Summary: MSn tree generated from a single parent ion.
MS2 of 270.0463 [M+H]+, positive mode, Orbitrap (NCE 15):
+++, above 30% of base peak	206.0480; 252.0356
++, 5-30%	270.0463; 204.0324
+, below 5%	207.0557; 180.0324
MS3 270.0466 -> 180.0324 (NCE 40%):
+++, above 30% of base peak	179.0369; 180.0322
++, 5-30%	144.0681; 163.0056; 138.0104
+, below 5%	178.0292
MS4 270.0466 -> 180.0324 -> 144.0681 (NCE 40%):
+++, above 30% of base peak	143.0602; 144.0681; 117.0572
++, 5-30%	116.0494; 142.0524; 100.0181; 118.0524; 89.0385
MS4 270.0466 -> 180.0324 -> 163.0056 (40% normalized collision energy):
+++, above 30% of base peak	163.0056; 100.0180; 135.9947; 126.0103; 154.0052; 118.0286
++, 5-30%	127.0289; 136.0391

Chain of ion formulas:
C11H13ClN3OS+ -(C3H6OS)-> C8H7ClN3+ -(H3N)-> C8H4ClN2+
FORMULA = C11H12ClN3OS
SMILES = C[S+]([O-])CCNc1ccc2cc(Cl)cnc2n1
